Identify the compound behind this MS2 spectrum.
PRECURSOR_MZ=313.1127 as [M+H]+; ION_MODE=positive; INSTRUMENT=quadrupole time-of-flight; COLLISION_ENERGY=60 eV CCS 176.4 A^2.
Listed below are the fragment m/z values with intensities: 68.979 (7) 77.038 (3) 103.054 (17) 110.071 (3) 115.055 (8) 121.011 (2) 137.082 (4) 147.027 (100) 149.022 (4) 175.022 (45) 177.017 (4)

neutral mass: 312.1045
precursor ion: C16H17N4OS+
fragments: 175.022 C10H7OS+; 147.027 C9H7S+; 137.082 C6H9N4+
diagnostic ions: 77.038 = phenyl
formula: C16H16N4OS
rdbe: 11
groups: amide; benzene ring; thiophene
smiles: Cc1c(C(=O)N2CCn3c(C)nnc3C2)sc2ccccc12
name: 3-methyl-7-(3-methyl-1-benzothiophene-2-carbonyl)-5H,6H,7H,8H-[1,2,4]triazolo[4,3-a]pyrazine
